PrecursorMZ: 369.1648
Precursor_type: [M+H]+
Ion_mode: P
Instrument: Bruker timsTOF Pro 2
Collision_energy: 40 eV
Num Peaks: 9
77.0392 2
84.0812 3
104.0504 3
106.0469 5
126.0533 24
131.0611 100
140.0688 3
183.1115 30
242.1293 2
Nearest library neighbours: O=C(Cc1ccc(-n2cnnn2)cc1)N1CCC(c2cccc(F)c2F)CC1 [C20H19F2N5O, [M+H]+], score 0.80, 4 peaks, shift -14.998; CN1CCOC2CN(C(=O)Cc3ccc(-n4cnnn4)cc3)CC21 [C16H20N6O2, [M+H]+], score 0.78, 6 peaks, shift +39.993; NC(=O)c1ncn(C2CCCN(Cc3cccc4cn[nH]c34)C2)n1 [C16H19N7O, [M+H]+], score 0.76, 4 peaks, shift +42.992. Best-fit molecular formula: C16H19F3N6O. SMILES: O=C(Cc1ccc(-n2cnnn2)cc1)N1CCN(CC(F)(F)F)C(C)C1.
